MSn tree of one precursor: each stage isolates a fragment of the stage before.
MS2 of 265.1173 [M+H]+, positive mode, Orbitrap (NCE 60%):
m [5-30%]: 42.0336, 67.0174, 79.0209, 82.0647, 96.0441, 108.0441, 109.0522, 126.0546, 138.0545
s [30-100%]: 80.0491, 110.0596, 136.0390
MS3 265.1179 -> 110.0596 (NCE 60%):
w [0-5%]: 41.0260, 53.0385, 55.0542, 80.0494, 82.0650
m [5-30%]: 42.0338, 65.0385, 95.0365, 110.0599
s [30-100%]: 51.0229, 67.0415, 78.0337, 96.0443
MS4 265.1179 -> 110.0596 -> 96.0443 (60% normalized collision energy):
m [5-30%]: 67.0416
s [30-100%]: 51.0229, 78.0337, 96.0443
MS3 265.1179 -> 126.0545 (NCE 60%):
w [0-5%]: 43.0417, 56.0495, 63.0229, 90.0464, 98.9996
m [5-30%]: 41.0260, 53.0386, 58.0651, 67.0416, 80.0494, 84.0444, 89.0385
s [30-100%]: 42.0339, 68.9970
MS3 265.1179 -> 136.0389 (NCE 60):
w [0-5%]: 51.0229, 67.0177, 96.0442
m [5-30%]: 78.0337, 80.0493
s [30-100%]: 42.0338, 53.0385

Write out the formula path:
C13H17N2O4+ -(C7H9NO3)-> C6H8NO+ -(CH2)-> C5H6NO+
C13H17N2O4+ -(C7H9NO2)-> C6H8NO2+
C13H17N2O4+ -(C6H11NO2)-> C7H6NO2+
Q: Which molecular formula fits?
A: C13H16N2O4
Q: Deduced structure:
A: Cn1ccc(C(=O)N2CCC(C(=O)O)CC2)cc1=O
